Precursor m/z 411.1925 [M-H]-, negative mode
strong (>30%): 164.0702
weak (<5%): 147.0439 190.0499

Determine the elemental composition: C23H28N2O5. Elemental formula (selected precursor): C23H27N2O5-. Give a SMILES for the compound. COc1ccc(C2(CNC(=O)NC(Cc3ccccc3)C(=O)O)CCOCC2)cc1. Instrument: Orbitrap ID-X. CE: NCE 20%.
